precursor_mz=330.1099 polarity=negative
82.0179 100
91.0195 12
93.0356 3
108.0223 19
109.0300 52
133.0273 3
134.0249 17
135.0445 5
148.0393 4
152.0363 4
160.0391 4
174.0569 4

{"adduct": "[M-H]-", "candidate_formulas": "C12H13F4N7 (+1.0 ppm), C16H17N3O5 (+1.1 ppm), C19H16F3NO (-3.7 ppm), C8H20Cl2FN9 (-9.4 ppm); 59 CHNOPSFCl formulas within 10 ppm", "formula": "C16H17N3O5", "precursor_ion": "C16H16N3O5-", "fragments": "135.0445 C8H7O2-; 134.0249 C7H4NO2-; 109.0300 C6H5O2-; 91.0195 C6H3O-; 82.0179 C3H2N2O-", "smiles": "O=C(NC1COCC1Oc1cn[nH]c1)c1cccc2c1OCCO2", "instrument": "Bruker timsTOF Pro 2", "collision_energy": "60 eV", "ccs": "173.9"}
